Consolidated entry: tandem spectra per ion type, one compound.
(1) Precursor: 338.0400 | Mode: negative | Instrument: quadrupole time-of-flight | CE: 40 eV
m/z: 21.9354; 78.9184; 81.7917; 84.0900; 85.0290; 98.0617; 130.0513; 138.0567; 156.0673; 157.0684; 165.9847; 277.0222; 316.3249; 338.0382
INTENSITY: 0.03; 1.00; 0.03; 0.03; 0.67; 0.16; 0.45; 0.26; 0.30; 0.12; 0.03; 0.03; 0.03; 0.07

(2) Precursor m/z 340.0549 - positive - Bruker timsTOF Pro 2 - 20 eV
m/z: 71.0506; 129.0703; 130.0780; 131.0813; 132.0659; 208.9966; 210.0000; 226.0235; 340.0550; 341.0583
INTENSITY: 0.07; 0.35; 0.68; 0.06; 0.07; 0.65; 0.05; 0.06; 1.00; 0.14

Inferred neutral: 339.0473 from 338.0400 as [M-H]-; 339.0476 from 340.0549 as [M+H]+
MolecularFormula:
C15H18BrNO3
Exercise: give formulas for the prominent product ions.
from the [M-H]- precursor, 156.0673 C7H10NO3-, 138.0567 C7H8NO2-, 130.0513 C5H8NO3-, 85.0290 C4H5O2-, 78.9184 Br-
2D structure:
O=C(NC1CC(c2ccc(Br)cc2)C1)C1(O)CCOC1
